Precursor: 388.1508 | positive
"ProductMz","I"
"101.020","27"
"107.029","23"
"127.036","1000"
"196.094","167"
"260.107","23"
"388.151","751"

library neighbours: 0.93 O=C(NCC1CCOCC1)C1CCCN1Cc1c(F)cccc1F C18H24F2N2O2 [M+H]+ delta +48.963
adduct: [M+H]+
candidate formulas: C17H23F2N3O3S (+1.8 ppm), C14H19F2N7O4 (-8.1 ppm), C22H23F2NOS (-8.6 ppm); 107 CHNOPSFCl formulas within 10 ppm
formula: C17H23F2N3O3S
groups: amide; tertiary amine; sulfonamide; benzene ring; piperazine; aryl fluoride
smiles: CS(=O)(=O)N1CCN(C(=O)CN(Cc2ccc(F)cc2F)C2CC2)CC1
instrument: Bruker timsTOF Pro 2
collision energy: 20/40/60 eV combined
ccs: 180.6
